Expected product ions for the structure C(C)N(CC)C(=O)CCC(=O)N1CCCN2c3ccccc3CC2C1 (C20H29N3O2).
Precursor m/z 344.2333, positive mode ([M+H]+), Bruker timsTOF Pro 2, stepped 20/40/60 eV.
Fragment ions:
strong (>30%): 156.103 [C8H14NO2+] 271.145 [C16H19N2O2+]
medium (5-30%): 100.076 [C5H10NO+] 128.071 [C6H10NO2+] 128.108 [C7H14NO+] 144.082 [C10H10N+] 157.102 [C12H13+] 170.097 [C12H12N+] 243.114 [C14H15N2O2+] 344.234 [C20H30N3O2+]
weak (<5%): 72.045 [C3H6NO+] 85.029 [C4H5O2+] 100.040 [C4H6NO2+] 130.066 [C9H8N+] 158.097 [C11H12N+] 172.113 [C12H14N+]
